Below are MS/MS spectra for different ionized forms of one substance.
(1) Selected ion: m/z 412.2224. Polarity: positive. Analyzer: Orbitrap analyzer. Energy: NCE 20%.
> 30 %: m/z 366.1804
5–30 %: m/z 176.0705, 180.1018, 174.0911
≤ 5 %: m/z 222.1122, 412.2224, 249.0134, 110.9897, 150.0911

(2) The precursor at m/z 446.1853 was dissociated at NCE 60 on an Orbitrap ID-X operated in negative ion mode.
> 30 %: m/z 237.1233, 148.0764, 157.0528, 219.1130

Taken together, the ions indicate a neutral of 411.2151 from 412.2224 as [M+H]+, 411.2159 from 446.1853 as [M+Cl]-.
Identify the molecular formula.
C23H29N3O4
Annotated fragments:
from the [M+Cl]- precursor, 237.1233 C12H17N2O3-, 219.1130 C12H15N2O2-, 148.0764 C9H10NO-
Compound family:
Organoheterocyclic compounds / Indoles and derivatives
Assigned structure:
CCOC(=O)c1c(C)[nH]c(CCC(=O)NCCc2c[nH]c3ccc(OC)cc23)c1C
Can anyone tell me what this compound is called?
ETHYL 5-(2-{[2-(5-METHOXY-1H-INDOL-3-YL)ETHYL]CARBAMOYL}ETHYL)-2,4-DIMETHYL-1H-PYRROLE-3-CARBOXYLATE
